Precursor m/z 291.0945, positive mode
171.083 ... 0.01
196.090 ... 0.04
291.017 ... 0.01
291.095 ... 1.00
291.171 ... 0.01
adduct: [M+H]+
candidate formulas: C10H18N4O2S2 (+0.4 ppm), C7H14ClF3N6O (+0.9 ppm), C10H10N8O3 (-1.3 ppm), C9H18Cl2F2N4 (-1.5 ppm), C10H13ClF2N6 (+4.8 ppm); 23 CHNOPSFCl formulas within 5 ppm
formula: C10H18N4O2S2
smiles: Cc1nsc(N2CCCCC2CNS(C)(=O)=O)n1
instrument: Orbitrap ID-X
collision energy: NCE 20%
